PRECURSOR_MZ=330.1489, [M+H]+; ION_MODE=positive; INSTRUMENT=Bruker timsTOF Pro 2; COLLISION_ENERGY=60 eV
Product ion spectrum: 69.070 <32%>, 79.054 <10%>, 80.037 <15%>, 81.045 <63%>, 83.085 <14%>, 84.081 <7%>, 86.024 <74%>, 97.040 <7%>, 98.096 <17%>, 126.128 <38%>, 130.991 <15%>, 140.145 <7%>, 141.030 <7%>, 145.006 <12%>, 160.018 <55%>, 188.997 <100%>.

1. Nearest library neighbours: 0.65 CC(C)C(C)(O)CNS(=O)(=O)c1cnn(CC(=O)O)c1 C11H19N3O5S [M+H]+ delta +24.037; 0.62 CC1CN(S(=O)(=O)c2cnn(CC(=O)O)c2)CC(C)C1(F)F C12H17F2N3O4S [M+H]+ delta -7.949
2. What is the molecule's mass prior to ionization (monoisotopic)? 329.1409
3. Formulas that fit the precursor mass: C22H19NO2 (+0.1 ppm), C14H23N3O4S (+2.1 ppm), C19H20FNO3 (-3.3 ppm), C11H27N3O4S2 (-8.1 ppm); 47 CHNOPSFCl formulas within 10 ppm
4. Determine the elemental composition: C14H23N3O4S
5. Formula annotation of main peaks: 188.997 C5H5N2O4S+; 160.018 C4H6N3O2S+; 126.128 C8H16N+; 81.045 C4H5N2+; 69.070 C5H9+
6. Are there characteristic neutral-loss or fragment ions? 84.081 = tetrahydropyridinium (piperidine type)
7. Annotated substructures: carboxylic acid, sulfonamide, piperidine, pyrazole
8. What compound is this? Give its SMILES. OC(=O)Cn1cc(S(=O)(=O)N2CC(C)(C)CCC2(C)C)cn1
